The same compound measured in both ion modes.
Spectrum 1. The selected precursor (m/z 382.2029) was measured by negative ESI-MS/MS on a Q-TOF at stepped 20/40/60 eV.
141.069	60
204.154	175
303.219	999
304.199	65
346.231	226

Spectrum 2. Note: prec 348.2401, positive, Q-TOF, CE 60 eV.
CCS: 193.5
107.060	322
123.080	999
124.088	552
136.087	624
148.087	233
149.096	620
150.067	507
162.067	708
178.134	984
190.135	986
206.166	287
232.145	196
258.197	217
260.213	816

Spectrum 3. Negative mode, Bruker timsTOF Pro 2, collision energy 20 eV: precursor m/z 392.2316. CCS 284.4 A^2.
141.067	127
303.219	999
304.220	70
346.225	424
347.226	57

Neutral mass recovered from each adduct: 347.2335 from 382.2029 as [M+Cl]-, 347.2328 from 348.2401 as [M+H]+, 347.2334 from 392.2316 as [M+HCOO]-.
- What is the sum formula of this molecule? C18H29N5O2
- What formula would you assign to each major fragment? from the [M+HCOO]- precursor, 346.225 C18H28N5O2-; 303.219 C17H27N4O-; 141.067 C6H9N2O2-
- Compound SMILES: CCCC(NC(N)=O)C(=O)Nc1cnc(N2CCCCC2C)c(C)c1
